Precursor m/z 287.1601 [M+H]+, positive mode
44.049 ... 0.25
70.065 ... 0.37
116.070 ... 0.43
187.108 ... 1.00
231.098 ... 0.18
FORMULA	C13H22N2O5
SMILES	CC(NC(=O)OC(C)(C)C)C(=O)N1CCCC1C(=O)O
NAME	Boc-ala-pro-oh
INSTRUMENT	Orbitrap ID-X
COLLISION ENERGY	stepped or merged NCE 15/20/60
